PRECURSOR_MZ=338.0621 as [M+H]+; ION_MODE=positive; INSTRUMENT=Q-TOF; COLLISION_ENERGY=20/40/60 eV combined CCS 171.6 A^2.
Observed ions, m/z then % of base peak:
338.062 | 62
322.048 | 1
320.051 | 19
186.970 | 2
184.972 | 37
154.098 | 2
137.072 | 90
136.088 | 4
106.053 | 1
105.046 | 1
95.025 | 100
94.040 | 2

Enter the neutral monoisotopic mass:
337.0538
Formula, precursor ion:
C13H17BrN5O+
For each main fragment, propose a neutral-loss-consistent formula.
320.051 C13H15BrN5+; 184.972 C6H6BrN2+; 137.072 C7H9N2O+; 136.088 C7H10N3+; 95.025 C4H3N2O+
m/z 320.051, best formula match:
C13H15BrN5+
Neutral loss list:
H2O (water) to 320.051
Best-fit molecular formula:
C13H16BrN5O
Index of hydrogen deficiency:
8
Structural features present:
amide; pyrazole; pyrimidine; aryl bromide
2D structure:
CC(NC(=O)c1ccn(C(C)C)n1)c1ncc(Br)cn1
